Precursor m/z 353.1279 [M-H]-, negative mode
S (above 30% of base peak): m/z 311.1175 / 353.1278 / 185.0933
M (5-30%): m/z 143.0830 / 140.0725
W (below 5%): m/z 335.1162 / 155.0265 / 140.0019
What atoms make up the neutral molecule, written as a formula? C17H23ClN2O4. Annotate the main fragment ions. 311.1175 C15H20ClN2O3-, 185.0933 C8H13N2O3-, 143.0830 C6H11N2O2-, 140.0725 C7H10NO2-. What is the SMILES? N1(C(C)=O)CCCC(O)(C(=O)NCCc2ccc(OC)cc2Cl)C1. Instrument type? Bruker timsTOF Pro 2. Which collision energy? 20 eV. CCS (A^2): 186.8.
